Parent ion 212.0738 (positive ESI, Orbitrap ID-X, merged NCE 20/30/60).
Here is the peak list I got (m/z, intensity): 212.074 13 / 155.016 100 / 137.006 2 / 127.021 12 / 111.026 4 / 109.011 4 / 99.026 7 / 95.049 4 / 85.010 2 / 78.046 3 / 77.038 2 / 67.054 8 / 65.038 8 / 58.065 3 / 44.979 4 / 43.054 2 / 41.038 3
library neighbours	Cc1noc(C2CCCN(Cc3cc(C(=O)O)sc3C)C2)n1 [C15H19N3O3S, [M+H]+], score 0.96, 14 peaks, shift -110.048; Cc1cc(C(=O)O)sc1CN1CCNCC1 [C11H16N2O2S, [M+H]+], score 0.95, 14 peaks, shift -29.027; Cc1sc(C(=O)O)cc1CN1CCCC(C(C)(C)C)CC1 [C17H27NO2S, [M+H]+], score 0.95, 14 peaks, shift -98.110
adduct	[M+H]+
candidate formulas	C10H13NO2S (-0.8 ppm), C8H7F2N5 (-2.0 ppm), C5H14ClN5S (+3.2 ppm), C7H11F2NO4 (+4.3 ppm)
formula	C10H13NO2S
groups	carboxylic acid; tertiary amine; thiophene
smiles	CC(C)N1Cc2cc(C(=O)O)sc2C1
